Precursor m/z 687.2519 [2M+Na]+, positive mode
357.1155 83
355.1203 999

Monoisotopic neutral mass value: 332.1307
What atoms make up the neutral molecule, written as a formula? C16H20N4O2S
Instrument: Bruker timsTOF Pro 2
Which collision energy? stepped 20/40/60 eV
CCS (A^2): 243.4
